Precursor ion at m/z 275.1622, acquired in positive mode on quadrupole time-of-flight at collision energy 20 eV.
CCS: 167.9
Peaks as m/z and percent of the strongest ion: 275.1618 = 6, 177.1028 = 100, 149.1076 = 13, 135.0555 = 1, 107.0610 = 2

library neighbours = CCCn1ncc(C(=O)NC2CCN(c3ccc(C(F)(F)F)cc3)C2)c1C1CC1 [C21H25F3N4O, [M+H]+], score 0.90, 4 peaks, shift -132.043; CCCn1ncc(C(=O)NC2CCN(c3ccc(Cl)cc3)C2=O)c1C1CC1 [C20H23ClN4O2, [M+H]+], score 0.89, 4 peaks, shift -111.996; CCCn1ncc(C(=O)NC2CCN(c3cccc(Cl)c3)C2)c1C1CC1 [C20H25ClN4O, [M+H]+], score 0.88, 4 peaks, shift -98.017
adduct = [M+H]+
formula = C13H18N6O
fragments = 177.1028 C10H13N2O+, 149.1076 C9H13N2+
smiles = CCCn1ncc(C(=O)Nc2nncn2C)c1C1CC1
